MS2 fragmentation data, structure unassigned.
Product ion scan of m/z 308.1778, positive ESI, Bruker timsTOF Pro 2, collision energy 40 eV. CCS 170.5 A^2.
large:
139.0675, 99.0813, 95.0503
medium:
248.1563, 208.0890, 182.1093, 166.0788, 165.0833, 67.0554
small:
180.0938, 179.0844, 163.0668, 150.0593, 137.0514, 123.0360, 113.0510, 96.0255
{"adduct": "[M+H]+", "formula": "C16H22FN3O2", "smiles": "COC1(C(=O)N2CCN(c3cccc(F)n3)CC2)CCCC1"}
